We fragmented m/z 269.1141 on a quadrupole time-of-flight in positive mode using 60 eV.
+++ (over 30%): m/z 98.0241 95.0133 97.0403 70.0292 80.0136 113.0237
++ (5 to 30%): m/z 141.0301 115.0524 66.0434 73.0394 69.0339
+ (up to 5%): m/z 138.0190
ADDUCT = [M+H]+
FORMULA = C12H16N2O5
SMILES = CC(C)N1C(=O)CC(NC(=O)C2(C(=O)O)CC2)C1=O
